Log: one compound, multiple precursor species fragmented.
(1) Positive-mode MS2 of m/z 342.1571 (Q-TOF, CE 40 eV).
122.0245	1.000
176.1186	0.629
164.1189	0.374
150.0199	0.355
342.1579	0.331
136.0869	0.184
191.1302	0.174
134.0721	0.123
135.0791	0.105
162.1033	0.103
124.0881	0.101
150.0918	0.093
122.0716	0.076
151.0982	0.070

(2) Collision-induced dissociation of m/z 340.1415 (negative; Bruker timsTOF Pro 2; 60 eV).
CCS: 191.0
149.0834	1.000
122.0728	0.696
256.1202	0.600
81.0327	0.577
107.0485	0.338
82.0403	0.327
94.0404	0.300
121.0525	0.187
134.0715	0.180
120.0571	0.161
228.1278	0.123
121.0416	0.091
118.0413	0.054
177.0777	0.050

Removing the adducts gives 341.1498 from 342.1571 as [M+H]+, 341.1488 from 340.1415 as [M-H]-.
formula: C17H19N5O3
fragments: from the [M-H]- precursor, 256.1202 C13H14N5O-, 149.0834 C7H9N4-, 122.0728 C6H8N3-, 82.0403 C3H4N3-, 81.0327 C5H5O-
name: 6-[3-(4-cyclopropyl-4H-1,2,4-triazol-3-yl)piperidine-1-carbonyl]pyridine-3-carboxylic acid
smiles: C1CCC(c2nncn2C2CC2)CN1C(=O)c1ccc(C(=O)O)cn1
